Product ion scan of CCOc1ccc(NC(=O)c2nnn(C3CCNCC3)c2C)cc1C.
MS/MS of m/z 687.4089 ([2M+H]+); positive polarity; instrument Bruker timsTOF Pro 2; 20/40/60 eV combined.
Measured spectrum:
344.208:1.00 (C18H26N5O2+),
233.128:0.22,
84.081:0.16 (C5H10N+),
127.123:0.10,
192.102:0.03,
82.066:0.02 (C5H8N+),
165.101:0.02
Ion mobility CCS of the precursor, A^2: 289.6
